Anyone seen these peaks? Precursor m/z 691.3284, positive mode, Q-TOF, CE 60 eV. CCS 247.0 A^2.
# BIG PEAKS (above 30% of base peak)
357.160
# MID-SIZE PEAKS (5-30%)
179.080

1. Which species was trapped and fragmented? [2M+Na]+
2. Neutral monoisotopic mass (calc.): 334.1693
3. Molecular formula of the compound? C18H23FN2O3
4. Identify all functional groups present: amide, benzene ring, aryl fluoride
5. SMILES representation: CN(C)C(=O)C1CC1C(=O)NC1(c2ccc(F)cc2)CCOCC1
